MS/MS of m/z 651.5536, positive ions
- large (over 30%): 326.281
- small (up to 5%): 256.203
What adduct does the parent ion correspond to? [2M+H]+. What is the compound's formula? C18H35N3O2. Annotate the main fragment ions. 326.281 C18H36N3O2+. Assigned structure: N(C)(C)CC1CCC(NC(=O)N2CC(OC(C)(C)CC)C2)CC1. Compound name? N-{4-[(dimethylamino)methyl]cyclohexyl}-3-[(2-methylbutan-2-yl)oxy]azetidine-1-carboxamide. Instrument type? Bruker timsTOF Pro 2. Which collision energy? 20 eV. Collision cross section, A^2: 279.8.
